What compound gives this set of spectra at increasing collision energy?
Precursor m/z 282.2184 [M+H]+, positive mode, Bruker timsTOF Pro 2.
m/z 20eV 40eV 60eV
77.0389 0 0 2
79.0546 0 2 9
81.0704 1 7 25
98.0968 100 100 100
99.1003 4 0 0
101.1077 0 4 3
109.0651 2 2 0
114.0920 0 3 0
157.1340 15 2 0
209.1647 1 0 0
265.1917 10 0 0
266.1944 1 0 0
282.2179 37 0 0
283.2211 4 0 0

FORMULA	C15H27N3O2
SMILES	CCC(=O)N1CCCN(C(=O)C2(N)CCCCC2)CC1
